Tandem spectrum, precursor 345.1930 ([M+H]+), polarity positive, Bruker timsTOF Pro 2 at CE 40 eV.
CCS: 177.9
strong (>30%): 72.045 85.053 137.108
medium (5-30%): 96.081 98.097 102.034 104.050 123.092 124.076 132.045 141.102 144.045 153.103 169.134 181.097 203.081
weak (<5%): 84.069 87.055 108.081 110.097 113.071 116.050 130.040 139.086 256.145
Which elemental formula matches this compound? C18H24N4O3
Main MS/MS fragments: 137.108 C8H13N2+, 123.092 C7H11N2+, 72.045 C3H6NO+
Please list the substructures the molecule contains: amide; nitrile; urea; benzene ring; piperazine
Which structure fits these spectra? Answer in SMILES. C1N(C(=O)N(C)C)CCN(C(=O)COc2ccc(C#N)cc2)C1(C)C
